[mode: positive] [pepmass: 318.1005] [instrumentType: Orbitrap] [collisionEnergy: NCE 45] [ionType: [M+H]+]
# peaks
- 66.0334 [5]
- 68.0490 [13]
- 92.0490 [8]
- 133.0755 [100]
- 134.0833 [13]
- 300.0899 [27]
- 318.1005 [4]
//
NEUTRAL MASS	317.0931
PRECURSOR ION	C16H17ClN3O2+
FRAGMENTS	300.0899 C16H15ClN3O+; 134.0833 C8H10N2+; 133.0755 C8H9N2+; 92.0490 C6H6N+
NEUTRAL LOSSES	H2O (water) to 300.0899
FORMULA	C16H16ClN3O2
RDBE	10
GROUPS	amide, methoxy, benzene ring, pyrimidine, aryl chloride
SMILES	COc1ccc(NC(=O)c2cc(C)nc(C3CC3)n2)cc1Cl
